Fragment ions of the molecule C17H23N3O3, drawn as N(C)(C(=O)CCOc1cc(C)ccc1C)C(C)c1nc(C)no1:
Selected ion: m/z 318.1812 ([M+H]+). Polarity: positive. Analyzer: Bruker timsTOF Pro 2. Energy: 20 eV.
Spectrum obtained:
strong (>30%): 177.092 196.109
medium (5-30%): 135.081 142.098 318.183
